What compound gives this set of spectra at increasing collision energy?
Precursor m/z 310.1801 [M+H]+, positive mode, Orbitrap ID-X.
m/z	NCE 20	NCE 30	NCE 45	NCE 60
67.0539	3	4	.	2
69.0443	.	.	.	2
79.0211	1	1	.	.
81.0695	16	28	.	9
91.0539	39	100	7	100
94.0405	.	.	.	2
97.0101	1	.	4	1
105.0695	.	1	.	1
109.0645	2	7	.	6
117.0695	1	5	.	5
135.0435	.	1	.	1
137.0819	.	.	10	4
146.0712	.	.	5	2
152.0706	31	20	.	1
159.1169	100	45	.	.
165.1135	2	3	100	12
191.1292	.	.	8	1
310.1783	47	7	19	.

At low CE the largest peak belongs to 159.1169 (C12H15+); by high CE, 91.0539 (C7H7+) is largest.
What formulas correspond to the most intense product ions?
165.1135 C10H15NO+; 159.1169 C12H15+; 152.0706 C8H10NO2+; 91.0539 C7H7+; 81.0695 C6H9+
What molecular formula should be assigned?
C20H23NO2
Proposed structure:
COc1cccc(C(=O)NC(c2ccccc2)C2CCCC2)c1
